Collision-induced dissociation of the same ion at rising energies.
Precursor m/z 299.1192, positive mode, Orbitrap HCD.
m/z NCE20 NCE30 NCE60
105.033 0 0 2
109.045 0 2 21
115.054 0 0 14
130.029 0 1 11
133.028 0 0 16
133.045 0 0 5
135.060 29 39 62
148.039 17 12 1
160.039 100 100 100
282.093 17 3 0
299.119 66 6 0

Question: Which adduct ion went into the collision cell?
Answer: [M+H]+
Question: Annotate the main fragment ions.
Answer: 282.093 C17H13FNO2+; 160.039 C9H6NO2+; 148.039 C8H6NO2+; 135.060 C9H8F+; 133.028 C8H5O2+; 130.029 C8H4NO+; 115.054 C9H7+; 109.045 C7H6F+
Question: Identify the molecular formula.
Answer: C17H15FN2O2
Question: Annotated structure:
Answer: NC(Cc1cccc(F)c1)CN1C(=O)c2ccccc2C1=O
